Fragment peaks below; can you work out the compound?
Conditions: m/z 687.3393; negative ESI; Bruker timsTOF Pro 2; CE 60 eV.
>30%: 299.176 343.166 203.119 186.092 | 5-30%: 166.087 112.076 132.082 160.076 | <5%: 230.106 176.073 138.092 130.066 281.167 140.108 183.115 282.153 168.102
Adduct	[2M-H]-
Formula	C19H24N2O4
Smiles	CC(NC(=O)C1CCCC1)C(=O)N1CCc2c(cccc2C(=O)O)C1
